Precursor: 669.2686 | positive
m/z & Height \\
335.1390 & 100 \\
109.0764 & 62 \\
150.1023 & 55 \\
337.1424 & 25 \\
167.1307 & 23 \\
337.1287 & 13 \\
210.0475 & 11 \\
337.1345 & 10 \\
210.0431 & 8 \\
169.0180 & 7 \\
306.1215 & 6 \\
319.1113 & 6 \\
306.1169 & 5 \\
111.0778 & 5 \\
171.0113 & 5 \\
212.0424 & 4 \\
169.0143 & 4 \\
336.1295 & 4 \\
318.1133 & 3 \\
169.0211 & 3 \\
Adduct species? [2M+H]+
Formula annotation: C15H19ClN6O
Which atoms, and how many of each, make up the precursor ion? C30H39Cl2N12O2+
Which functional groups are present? amide, primary amine, pyrrolidine, imidazole, pyrazole, aryl chloride
Structure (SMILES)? Cn1cncc1C1CN(C(=O)c2[nH]nc(C3CC3)c2Cl)CC1N
Which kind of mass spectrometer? Bruker timsTOF Pro 2
Energy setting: 60 eV
CCS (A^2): 250.2
